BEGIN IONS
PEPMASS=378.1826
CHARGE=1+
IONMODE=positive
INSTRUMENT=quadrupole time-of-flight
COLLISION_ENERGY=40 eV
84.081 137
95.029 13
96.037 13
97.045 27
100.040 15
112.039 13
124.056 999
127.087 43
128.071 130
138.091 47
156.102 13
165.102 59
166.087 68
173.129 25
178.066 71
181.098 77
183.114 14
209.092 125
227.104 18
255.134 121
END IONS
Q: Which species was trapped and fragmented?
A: [M+H]+
Q: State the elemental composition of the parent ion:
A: C19H25FN3O4+
Q: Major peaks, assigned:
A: 128.071 C6H10NO2+, 124.056 C7H7FN+, 84.081 C5H10N+
Q: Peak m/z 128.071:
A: C6H10NO2+
Q: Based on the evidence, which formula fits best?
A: C19H24FN3O4
Q: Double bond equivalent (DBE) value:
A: 9
Q: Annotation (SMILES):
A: CCOC(=O)NC1CCCN(C(=O)C2CC(=O)N(c3ccc(F)cc3)C2)C1
